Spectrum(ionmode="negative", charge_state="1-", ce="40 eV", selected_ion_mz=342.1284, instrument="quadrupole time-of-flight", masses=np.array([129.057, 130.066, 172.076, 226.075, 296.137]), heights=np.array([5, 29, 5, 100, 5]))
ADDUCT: [M-H]-
CANDIDATE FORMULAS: C18H21N3O2S (+0.7 ppm), C13H24F3N3S2 (-2.0 ppm), C11H18FN9OS (+5.2 ppm), C13H19ClFN7O (+9.7 ppm), C11H22FN3O8 (-10.0 ppm); 58 CHNOPSFCl formulas within 10 ppm
FORMULA: C18H21N3O2S
PRECURSOR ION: C18H20N3O2S-
GROUPS: amide; thioether; benzene ring; indole; pyrrolidine
SMILES: c1cc(C)cc2[nH]c(C(=O)N3CSCC3C(=O)N3CCCC3)cc12
NAME: 6-methyl-2-[4-(pyrrolidine-1-carbonyl)-1,3-thiazolidine-3-carbonyl]-1H-indole
